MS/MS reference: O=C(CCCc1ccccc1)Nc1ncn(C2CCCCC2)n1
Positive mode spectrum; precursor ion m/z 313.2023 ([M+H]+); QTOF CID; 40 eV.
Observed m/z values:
85.051	100	C2H5N4+
91.055	7	C7H7+
129.070	7	C10H9+
147.081	9	C10H11O+
185.094	3
213.114	11	C12H13N4+
231.125	6	C12H15N4O+
Ion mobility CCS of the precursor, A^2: 176.2
